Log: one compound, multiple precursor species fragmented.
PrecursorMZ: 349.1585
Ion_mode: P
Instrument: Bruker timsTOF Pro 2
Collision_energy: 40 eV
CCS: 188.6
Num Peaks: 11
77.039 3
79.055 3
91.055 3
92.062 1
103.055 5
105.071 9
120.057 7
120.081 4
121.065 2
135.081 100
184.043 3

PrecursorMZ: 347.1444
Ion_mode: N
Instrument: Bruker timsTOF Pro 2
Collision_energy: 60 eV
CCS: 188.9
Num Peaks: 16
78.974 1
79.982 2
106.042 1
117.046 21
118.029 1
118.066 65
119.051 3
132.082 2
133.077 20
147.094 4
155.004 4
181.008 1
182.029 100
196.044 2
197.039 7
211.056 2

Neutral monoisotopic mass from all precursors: 348.1512 from 349.1585 as [M+H]+; 348.1517 from 347.1444 as [M-H]-.
Question: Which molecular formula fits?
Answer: C18H24N2O3S
Question: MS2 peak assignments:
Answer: from the [M-H]- precursor, 197.039 C8H9N2O2S-; 182.029 C8H8NO2S-; 155.004 C6H5NO2S-; 118.066 C8H8N-
Question: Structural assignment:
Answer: NS(=O)(=O)c1ccc(C(C)N(C)Cc2ccc(C)c(OC)c2)cc1
